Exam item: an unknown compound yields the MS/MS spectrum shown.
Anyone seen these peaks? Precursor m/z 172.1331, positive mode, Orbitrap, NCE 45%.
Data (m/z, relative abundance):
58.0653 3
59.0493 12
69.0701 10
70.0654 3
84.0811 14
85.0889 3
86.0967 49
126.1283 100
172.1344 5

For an [M+H]+ ion, the uncharged species has mass 172.1331 - 1.0073 = 171.1258 Da.
Within 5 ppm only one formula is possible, C9H17NO2, with an error of -0.6 ppm and RDBE 2.
Subformula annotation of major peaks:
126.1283 C8H16N+, loss of formic acid (or H2O + CO) (CH2O2)
86.0967 C5H12N+, loss of C4H6O2
84.0811 C5H10N+, loss of C4H8O2; tetrahydropyridinium (piperidine type)
69.0701 C5H9+, loss of C4H9NO2
59.0493 C3H7O+, loss of C6H11NO
Matched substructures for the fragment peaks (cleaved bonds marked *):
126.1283 *C(C)(C)N1CCCCC1
86.0967 *N1CCCCC1
84.0811 *N1CCCCC1
69.0701 *CCCCC*
Assigned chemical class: Organic acids and derivatives > Carboxylic acids and derivatives
Annotated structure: 2-methyl-2-(piperidin-1-yl)propanoic acid (C9H17NO2), CC(C)(C(=O)O)N1CCCCC1
